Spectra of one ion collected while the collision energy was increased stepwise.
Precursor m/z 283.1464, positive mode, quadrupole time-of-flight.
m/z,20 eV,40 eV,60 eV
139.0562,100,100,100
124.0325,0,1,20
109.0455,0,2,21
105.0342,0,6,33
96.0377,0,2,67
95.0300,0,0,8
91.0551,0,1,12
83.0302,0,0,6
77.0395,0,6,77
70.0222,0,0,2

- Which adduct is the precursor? [M+H]+
- Determine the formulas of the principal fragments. 139.0562 C8H8FO+; 124.0325 C7H5FO+; 109.0455 C7H6F+; 96.0377 C6H5F+
- What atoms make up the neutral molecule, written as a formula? C14H19FN2O3
- Annotated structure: COc1ccc(CN2CCOC(C)C2C(N)=O)cc1F
